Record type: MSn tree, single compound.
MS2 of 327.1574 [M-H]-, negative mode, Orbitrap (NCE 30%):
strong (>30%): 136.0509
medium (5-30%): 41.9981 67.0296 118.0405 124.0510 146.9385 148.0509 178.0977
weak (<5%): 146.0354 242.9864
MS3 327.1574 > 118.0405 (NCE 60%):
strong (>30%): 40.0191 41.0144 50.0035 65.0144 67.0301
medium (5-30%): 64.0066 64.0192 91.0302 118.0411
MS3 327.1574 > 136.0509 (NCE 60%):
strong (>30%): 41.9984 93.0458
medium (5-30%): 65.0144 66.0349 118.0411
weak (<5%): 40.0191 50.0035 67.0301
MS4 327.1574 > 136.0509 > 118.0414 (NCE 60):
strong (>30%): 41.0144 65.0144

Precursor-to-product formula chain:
C16H19N6O2- -(C10H15N3O2)-> C6H4N3-
C16H19N6O2- -(C10H13N3O)-> C6H6N3O- -(H2O)-> C6H4N3-
- Molecular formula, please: C16H20N6O2
- Propose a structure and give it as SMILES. CNC(=O)c1ccn(C2CCCN(c3ccncc3C(N)=O)C2)n1
